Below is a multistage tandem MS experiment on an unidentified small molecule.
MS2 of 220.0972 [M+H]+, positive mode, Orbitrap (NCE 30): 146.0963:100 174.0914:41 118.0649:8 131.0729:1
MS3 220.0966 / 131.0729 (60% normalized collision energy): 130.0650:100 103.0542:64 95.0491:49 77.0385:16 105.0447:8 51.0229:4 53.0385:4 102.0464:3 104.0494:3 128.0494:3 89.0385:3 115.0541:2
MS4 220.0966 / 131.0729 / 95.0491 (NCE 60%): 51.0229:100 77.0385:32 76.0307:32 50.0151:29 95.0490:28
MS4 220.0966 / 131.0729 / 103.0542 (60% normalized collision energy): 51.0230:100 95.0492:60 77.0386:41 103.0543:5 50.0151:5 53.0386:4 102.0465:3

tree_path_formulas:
C12H14NO3+, minus C3H5O3 gives C9H9N+, minus CH2N gives C8H7+
formula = C12H13NO3
smiles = O=C(O)CN1C(=O)CCCc2ccccc21
